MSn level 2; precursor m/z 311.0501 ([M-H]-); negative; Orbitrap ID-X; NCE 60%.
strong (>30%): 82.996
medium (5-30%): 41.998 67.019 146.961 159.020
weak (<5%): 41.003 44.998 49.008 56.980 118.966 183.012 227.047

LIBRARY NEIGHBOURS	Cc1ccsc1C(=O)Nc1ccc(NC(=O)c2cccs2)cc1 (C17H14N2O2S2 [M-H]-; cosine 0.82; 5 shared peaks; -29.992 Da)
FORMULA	C16H12N2O3S
SMILES	N(C(=O)c1cccs1)c1ccc(NC(=O)c2ccco2)cc1
NAME	N-{4-[(2-thienylcarbonyl)amino]phenyl}-2-furamide
